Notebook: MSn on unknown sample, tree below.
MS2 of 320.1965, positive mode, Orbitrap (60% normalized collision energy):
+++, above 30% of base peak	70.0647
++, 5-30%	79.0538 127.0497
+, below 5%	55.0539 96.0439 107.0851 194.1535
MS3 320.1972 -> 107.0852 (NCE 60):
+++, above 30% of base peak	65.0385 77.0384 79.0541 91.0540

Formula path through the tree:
C17H26N3O3+ -(C9H15N3O3)-> C8H11+
{"adduct": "[M+H]+", "formula": "C17H25N3O3", "smiles": "COc1nccnc1OC1CCN(C(=O)CCC2CCCC2)C1"}
